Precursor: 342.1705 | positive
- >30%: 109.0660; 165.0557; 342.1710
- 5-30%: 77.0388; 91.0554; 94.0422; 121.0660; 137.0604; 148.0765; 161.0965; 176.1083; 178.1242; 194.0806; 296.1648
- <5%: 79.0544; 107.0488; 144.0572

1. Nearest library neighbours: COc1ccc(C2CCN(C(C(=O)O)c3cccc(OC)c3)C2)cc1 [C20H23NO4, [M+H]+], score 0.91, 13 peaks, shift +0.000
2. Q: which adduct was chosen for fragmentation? [M+H]+
3. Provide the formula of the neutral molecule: C20H23NO4
4. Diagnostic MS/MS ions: 77.0388 = phenyl
5. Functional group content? carboxylic acid, methoxy, tertiary amine, benzene ring, pyrrolidine
6. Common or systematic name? 2-(3-methoxyphenyl)-2-[3-(2-methoxyphenyl)pyrrolidin-1-yl]acetic acid
7. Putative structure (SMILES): COc1cccc(C(C(=O)O)N2CCC(c3ccccc3OC)C2)c1
8. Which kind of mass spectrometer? Bruker timsTOF Pro 2
9. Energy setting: 20/40/60 eV combined
10. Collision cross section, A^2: 178.8
